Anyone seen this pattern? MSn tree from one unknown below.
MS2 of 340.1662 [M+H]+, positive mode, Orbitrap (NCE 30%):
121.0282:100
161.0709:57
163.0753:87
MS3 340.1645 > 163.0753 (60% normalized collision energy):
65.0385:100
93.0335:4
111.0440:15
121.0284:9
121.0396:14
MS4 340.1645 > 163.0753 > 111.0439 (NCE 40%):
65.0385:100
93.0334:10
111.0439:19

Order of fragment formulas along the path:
C19H22N3O3+ -(C9H11N3O)-> C10H11O2+ -(C4H4)-> C6H7O2+
Q: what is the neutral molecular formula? C19H21N3O3. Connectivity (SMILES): CC(C)Oc1ccc(C(=O)NCc2cc(-c3ccco3)n(C)n2)cc1.
